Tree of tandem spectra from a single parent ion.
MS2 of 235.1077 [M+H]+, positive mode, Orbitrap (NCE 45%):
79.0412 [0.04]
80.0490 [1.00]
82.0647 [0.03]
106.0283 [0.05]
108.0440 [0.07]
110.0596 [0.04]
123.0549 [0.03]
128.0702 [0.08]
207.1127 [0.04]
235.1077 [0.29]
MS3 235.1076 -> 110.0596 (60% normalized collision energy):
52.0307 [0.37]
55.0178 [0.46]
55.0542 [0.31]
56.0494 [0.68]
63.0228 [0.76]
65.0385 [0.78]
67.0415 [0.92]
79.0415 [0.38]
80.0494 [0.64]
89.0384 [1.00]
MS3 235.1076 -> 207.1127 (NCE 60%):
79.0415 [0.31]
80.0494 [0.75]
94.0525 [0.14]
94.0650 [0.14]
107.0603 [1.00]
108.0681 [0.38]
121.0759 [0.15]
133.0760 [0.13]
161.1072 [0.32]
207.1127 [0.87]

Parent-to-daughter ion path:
C12H15N2O3+ -(C6H7NO2)-> C6H8NO+
C12H15N2O3+ -(CO)-> C11H15N2O2+
MolecularFormula: C12H14N2O3. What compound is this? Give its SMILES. O=C(O)C1CCCN(C(=O)c2ccncc2)C1.
